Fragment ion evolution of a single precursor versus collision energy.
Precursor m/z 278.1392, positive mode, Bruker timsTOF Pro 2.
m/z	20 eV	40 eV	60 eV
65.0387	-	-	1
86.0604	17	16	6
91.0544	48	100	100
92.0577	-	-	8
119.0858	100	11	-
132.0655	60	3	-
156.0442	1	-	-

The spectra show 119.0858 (C9H11+) as the strongest signal at low energy, with 91.0544 (C7H7+) taking its place at high energy.
1. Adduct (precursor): [M+H]+
2. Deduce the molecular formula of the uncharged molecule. C15H19NO4
3. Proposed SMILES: CCC(C(=O)N1CCOCC1C(=O)O)c1ccccc1
